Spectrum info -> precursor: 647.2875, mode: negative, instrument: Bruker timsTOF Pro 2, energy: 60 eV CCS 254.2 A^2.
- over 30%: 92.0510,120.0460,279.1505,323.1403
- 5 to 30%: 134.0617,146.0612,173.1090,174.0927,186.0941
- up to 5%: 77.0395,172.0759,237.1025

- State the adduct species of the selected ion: [2M-H]-
- Give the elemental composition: C19H20N2O3
- Major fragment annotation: 323.1403 C19H19N2O3-; 279.1505 C18H19N2O-; 186.0941 C12H12NO-; 173.1090 C11H13N2-; 146.0612 C9H8NO-; 134.0617 C8H8NO-; 120.0460 C7H6NO-; 92.0510 C6H6N-
- What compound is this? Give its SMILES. O=C(O)c1cccc(C(=O)N2CCCC(Nc3ccccc3)C2)c1
